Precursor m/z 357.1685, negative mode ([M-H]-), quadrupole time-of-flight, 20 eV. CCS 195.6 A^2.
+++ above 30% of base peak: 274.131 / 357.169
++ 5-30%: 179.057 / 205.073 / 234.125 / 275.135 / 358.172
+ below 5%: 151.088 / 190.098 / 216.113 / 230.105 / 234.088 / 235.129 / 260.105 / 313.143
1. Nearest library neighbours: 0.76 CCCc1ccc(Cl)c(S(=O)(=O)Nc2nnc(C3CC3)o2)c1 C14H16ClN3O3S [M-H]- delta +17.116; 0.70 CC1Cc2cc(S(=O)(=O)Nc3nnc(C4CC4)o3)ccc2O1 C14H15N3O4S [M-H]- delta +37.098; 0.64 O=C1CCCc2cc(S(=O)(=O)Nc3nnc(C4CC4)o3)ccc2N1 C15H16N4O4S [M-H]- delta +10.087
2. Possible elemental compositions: C14H31FN2O3S2 (-0.7 ppm), C16H30Cl2F2N2 (+1.0 ppm), C17H22N6O3 (+1.2 ppm), C12H23ClN10O (+3.6 ppm); 63 CHNOPSFCl formulas within 10 ppm
3. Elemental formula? C17H22N6O3
4. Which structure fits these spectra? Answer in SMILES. CC1Cc2c(C(=O)N3CCN(c4cnn(C)c4)C(=O)C3)n[nH]c2C(C)O1
